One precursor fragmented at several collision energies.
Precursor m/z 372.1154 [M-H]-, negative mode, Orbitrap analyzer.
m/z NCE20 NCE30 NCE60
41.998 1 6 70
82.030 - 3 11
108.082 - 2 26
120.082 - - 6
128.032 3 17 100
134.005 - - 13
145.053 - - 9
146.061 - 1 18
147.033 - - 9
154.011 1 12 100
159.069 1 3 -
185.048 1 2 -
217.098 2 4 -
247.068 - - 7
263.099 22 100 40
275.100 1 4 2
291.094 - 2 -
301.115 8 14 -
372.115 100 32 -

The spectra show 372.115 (C19H16F2N3O3-) as the strongest signal at low energy, with 154.011 (C7H2F2NO-) taking its place at high energy.
FORMULA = C19H17F2N3O3
NAME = GLP-26
SMILES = C#CCNC(=O)C(=O)c1c(C)c(C(=O)Nc2ccc(F)c(F)c2)n(C)c1C
